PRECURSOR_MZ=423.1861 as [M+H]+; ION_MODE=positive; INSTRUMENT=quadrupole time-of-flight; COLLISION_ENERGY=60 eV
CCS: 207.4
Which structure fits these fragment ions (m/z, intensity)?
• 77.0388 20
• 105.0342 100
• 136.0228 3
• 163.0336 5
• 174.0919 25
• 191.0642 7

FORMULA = C23H26N4O2S
SMILES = CCN(C(=O)CN1CCC(NC(=O)c2ccccc2)CC1)c1nc2ccccc2s1
NAME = N-(1-{[(1,3-benzothiazol-2-yl)(ethyl)carbamoyl]methyl}piperidin-4-yl)benzamide
